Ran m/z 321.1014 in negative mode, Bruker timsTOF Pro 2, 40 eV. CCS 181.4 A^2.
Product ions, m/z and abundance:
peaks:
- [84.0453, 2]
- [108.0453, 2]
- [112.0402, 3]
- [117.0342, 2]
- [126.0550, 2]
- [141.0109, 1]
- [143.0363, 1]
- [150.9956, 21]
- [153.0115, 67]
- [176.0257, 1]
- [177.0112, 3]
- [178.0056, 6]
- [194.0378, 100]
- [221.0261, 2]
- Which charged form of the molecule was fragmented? [M-H]-
- Composition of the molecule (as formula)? C16H19ClN2O3
- Can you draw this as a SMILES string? CNC(=O)CCCC(=O)NC(C)c1cc2cc(Cl)ccc2o1
